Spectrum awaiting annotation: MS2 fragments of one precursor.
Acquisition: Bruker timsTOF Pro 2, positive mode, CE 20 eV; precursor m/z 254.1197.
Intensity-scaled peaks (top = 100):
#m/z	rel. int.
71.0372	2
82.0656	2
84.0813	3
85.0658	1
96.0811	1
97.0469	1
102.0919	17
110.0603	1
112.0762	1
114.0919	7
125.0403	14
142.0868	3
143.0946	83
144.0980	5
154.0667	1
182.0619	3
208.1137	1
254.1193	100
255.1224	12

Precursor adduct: [M+H]+. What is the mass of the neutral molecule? 253.1114. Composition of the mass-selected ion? C13H17FNO3+. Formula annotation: C13H16FNO3. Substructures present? amide; alcohol; benzene ring; aryl fluoride. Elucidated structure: CC1(CO)CN(C(=O)COc2ccc(F)cc2)C1.
